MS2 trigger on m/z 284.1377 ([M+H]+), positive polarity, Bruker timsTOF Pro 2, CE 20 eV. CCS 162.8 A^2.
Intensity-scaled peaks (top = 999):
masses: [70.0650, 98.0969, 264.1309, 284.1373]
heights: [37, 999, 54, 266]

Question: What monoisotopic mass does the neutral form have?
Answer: 283.1296
Question: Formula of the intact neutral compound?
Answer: C14H16F3N3
Question: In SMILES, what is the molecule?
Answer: CN1CCC(Nc2cc(C#N)ccc2C(F)(F)F)CC1
